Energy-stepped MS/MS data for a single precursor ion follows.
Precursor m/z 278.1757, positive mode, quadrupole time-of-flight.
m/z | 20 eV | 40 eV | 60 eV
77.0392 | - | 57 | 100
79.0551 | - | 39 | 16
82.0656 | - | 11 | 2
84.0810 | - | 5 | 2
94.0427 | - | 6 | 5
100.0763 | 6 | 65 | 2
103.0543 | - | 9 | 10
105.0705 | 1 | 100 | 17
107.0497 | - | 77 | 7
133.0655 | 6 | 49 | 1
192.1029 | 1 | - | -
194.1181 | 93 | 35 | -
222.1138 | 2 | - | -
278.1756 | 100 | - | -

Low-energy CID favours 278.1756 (C16H24NO3+), whereas high-energy CID favours 77.0392 (C6H5+).
What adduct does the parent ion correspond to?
[M+H]+
Molecular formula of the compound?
C16H23NO3
Translate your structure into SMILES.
OC(COc1ccccc1)CN1CCOCC1C1CC1
